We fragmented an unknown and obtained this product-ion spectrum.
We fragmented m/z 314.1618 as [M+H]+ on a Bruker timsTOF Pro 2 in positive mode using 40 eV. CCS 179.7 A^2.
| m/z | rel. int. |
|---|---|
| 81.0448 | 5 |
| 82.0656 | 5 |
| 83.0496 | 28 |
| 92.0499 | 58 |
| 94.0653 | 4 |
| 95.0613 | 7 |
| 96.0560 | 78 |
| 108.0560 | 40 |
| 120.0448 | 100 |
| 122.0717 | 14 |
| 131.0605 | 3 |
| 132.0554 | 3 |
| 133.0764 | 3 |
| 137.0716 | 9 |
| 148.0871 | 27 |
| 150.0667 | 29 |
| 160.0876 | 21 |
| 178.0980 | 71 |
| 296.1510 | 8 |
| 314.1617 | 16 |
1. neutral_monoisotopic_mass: 313.1539
2. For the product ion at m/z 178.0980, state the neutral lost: C7H8N2O
3. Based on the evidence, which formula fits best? C16H19N5O2
4. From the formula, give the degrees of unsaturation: 10
5. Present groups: amide, pyridine, pyrimidine
6. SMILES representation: Cc1cnccc1C(=O)NC1CCOCC1Nc1ccncn1
